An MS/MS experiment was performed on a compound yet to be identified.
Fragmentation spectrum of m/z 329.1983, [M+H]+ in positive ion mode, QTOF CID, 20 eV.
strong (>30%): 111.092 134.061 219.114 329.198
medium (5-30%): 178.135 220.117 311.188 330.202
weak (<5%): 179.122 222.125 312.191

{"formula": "C18H24N4O2", "smiles": "CCc1cnccc1C(=O)NC1CCOC1c1c(C)nn(C)c1C"}
